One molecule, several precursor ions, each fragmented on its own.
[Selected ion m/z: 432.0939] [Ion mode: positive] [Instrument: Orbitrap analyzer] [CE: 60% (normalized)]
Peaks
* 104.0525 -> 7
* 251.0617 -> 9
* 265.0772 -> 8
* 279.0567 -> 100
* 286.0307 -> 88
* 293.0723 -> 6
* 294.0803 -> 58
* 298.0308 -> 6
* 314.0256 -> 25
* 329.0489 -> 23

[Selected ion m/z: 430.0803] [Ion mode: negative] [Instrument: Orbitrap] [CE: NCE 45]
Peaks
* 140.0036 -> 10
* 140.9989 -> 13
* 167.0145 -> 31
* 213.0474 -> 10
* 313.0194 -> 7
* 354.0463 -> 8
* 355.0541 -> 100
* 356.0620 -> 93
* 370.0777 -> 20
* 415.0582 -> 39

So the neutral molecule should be 431.0866 from 432.0939 as [M+H]+; 431.0876 from 430.0803 as [M-H]-.
What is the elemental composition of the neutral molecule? C21H19ClFN3O2S. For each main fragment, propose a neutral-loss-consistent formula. from the [M-H]- precursor, 415.0582 C20H15ClFN3O2S-, 370.0777 C19H17ClN3OS-, 356.0620 C18H15ClN3OS-, 354.0463 C18H13ClN3OS-, 313.0194 C16H7ClFN2O2-. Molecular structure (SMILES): COc1ccc(Nc2c(C(=O)N3CCSCC3)cnc3ccc(F)cc23)cc1Cl.
